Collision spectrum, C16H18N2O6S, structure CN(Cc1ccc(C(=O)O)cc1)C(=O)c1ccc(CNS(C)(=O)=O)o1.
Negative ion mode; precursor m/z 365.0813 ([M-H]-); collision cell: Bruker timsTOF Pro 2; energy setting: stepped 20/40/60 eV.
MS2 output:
mz = [63.965, 78.974, 78.986, 93.997, 95.013, 108.044, 157.054, 199.064, 214.088, 216.048, 285.088, 287.104, 306.042, 319.110, 321.091, 365.082]
intensity = [4, 5, 32, 18, 13, 2, 6, 7, 8, 2, 100, 5, 4, 38, 31, 59]
ann = ["", "HNO2S-", "CH3O2S-", "CH4NO2S-", "C5H3O2-", "C6H6NO-", "", "", "C13H12NO2-", "", "C15H13N2O4-", "C15H15N2O4-", "", "", "C15H17N2O4S-", "C16H17N2O6S-"]
